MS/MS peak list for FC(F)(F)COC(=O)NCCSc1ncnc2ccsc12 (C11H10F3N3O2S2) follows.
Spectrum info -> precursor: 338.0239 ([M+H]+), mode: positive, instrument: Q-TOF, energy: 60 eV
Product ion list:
141.9784 (999), 168.9895 (981), 83.0111 (933, C2H2F3+), 135.0016 (204, C6H3N2S+), 106.0468 (112, C4H6F2N+), 98.0063 (70), 170.0432 (69), 151.9628 (67, C6H2NS2+), 127.0370 (46), 110.0066 (34), 70.0296 (21, C3H4NO+)
